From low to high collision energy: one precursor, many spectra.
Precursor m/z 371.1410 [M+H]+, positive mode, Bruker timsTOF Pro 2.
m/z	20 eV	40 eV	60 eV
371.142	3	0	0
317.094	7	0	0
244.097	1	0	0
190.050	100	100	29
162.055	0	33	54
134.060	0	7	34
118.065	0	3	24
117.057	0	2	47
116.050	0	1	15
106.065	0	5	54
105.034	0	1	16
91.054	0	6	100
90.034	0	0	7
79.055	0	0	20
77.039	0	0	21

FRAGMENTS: 190.050 C10H8NO3+; 162.055 C9H8NO2+; 134.060 C8H8NO+; 118.065 C8H8N+; 117.057 C8H7N+; 116.050 C8H6N+; 106.065 C7H8N+; 105.034 C7H5O+
FORMULA: C20H19FN2O4
SMILES: O=C(Nc1cc(F)ccc1OCC1CC1)c1cccc(N2CCOC2=O)c1
